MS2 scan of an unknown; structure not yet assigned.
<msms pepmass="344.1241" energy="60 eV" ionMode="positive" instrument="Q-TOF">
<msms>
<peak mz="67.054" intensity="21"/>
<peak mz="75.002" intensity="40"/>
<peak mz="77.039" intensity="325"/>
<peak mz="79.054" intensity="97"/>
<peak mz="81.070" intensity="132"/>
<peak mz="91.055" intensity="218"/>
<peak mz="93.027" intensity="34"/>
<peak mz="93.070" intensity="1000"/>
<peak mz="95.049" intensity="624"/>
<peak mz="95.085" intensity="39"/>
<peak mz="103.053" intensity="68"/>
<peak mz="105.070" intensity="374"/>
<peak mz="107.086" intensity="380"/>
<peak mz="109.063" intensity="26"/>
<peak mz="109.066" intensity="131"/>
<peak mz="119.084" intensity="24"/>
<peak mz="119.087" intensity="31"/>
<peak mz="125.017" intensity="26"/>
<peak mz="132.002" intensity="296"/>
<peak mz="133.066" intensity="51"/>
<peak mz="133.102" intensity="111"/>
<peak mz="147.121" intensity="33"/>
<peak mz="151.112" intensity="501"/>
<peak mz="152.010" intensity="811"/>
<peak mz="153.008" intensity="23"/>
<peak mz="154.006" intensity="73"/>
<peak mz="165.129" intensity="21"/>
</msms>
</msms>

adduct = [M+H]+
formula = C15H19F2N3O2S
smiles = O=C(CC12CC3CC(CC(O)(C3)C1)C2)Nc1nnc(C(F)F)s1
